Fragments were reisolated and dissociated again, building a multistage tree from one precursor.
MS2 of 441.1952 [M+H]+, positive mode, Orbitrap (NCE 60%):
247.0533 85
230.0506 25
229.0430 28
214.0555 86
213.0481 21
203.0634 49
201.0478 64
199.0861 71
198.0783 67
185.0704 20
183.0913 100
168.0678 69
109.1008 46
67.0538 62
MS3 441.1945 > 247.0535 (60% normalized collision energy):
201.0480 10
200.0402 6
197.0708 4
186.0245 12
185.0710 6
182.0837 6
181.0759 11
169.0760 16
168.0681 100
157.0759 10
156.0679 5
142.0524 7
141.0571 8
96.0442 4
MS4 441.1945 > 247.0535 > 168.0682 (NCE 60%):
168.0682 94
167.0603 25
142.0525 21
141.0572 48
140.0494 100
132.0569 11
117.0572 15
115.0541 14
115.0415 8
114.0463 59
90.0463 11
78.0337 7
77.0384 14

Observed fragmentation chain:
C23H29N4O3S+ -(C11H18N2O)-> C12H11N2O2S+ -(CH3O2S)-> C11H8N2+
- Molecular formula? C23H28N4O3S
- Deduced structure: Cc1ccc(N2CN(CC(=O)NCCC3=CCCCC3)S(=O)(=O)c3cccnc32)cc1
